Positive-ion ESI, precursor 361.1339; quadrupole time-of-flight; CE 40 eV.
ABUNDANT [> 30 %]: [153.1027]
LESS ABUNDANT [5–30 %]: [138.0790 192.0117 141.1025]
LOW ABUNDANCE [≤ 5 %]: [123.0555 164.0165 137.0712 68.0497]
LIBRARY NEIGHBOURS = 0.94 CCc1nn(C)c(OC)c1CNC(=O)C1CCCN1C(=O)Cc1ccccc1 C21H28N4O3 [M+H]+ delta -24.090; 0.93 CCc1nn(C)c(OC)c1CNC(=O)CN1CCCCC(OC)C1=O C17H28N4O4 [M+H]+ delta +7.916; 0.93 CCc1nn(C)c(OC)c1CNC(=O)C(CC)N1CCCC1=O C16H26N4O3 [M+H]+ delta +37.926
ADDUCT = [M+H]+
NEUTRAL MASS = 360.1256
FORMULA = C17H20N4O3S
FRAGMENTS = 192.0117 C9H6NO2S+; 153.1027 C8H13N2O+; 138.0790 C7H10N2O+
RDBE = 10
SMILES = CCc1nn(C)c(OC)c1CNC(=O)c1nc(-c2ccco2)sc1C
